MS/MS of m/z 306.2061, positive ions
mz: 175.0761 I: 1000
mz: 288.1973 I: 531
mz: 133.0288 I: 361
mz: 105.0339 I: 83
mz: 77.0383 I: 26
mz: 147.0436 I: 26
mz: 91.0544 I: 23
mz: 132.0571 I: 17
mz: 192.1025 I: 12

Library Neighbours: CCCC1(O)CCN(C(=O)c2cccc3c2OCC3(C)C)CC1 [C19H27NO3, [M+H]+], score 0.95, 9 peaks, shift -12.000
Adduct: [M+H]+
Neutral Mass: 305.1991
Candidate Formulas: C18H27NO3 (-0.9 ppm), C16H26F3NO (+7.1 ppm), C14H23N7O (+7.9 ppm), C16H24FN5 (-9.0 ppm), C14H31N3S2 (+9.4 ppm); 11 CHNOPSFCl formulas within 10 ppm
Formula: C18H27NO3
Fragments: 288.1973 C18H26NO2+, 175.0761 C11H11O2+, 133.0288 C8H5O2+, 105.0339 C7H5O+
Smiles: CC(C)C(NC(=O)c1cccc2c1OCC2(C)C)C(C)(C)O
Instrument: Bruker timsTOF Pro 2
Collision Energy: 20/40/60 eV combined
Ccs: 174.5
